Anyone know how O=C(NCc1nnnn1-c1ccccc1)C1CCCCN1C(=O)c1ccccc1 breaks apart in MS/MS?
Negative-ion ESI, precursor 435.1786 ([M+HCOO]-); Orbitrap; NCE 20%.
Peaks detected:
mass	relative abundance
389.173	100
346.156	56
117.045	16
42.009	14
